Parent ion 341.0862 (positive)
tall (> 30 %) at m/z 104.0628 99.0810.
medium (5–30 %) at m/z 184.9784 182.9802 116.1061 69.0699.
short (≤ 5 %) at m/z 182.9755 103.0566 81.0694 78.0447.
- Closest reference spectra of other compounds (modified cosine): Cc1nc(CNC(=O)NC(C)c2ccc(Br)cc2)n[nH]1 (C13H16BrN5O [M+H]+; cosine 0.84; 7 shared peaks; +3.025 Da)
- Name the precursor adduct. [M+H]+
- Uncharged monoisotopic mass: 340.0786
- Anyone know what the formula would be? C15H21BrN2O2
- Report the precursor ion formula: C15H22BrN2O2+
- Can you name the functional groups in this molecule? urea; benzene ring; aryl bromide
- SMILES: CC(NC(=O)NCC1CCOCC1)c1ccc(Br)cc1
- MS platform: Bruker timsTOF Pro 2
- CE: 40 eV
- CCS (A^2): 171.2
